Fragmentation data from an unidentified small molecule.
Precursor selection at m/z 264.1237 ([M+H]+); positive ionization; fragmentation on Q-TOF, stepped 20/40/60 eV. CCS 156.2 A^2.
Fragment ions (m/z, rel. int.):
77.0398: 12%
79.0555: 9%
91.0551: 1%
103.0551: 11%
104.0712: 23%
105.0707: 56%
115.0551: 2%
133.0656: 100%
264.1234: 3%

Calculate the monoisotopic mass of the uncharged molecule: 263.1158
Elemental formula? C14H17NO4
Candidate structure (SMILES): CCN(CC(=O)O)C(=O)C1CCOc2ccccc21
